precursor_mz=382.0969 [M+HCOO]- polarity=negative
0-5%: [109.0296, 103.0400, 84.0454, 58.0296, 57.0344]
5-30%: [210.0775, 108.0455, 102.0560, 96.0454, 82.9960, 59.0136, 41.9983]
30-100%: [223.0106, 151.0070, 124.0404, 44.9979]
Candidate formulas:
C10H18F3NO8 (+0.7 ppm), C16H19NO5S (+0.9 ppm), C17H12FN5O2 (+3.5 ppm); 37 CHNOPSFCl formulas within 5 ppm
Which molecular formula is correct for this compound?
C16H19NO5S
Main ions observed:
210.0775 C10H12NO4-, 124.0404 C6H6NO2-, 59.0136 C2H3O2-, 44.9979 CHO2-, 41.9983 CNO-
Instrument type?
Orbitrap ID-X
CE:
60% (normalized)
